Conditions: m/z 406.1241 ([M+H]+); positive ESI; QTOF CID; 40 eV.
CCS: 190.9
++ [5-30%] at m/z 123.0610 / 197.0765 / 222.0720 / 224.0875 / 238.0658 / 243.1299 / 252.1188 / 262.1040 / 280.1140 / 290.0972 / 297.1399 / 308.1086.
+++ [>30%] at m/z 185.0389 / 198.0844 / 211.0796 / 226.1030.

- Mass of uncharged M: 405.1159
- Molecular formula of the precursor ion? C19H21FN3O4S+
- Annotate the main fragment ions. 308.1086 C19H15FNO2+; 297.1399 C18H18FN2O+; 280.1140 C18H15FNO+; 123.0610 C8H8F+
- m/z 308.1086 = C19H15FNO2+
- Determine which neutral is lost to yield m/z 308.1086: H6N2O2S
- Provide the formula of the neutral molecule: C19H20FN3O4S
- Rings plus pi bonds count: 11
- Key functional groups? amide; lactam; sulfonamide; benzene ring; aryl fluoride
- Can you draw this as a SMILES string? NS(=O)(=O)c1cccc(N2CC(C(=O)NCCc3ccc(F)cc3)CC2=O)c1
